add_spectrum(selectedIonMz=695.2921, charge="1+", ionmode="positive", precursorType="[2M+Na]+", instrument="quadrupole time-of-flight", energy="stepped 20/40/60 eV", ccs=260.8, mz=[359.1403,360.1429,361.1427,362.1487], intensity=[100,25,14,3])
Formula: C17H24N2O3S
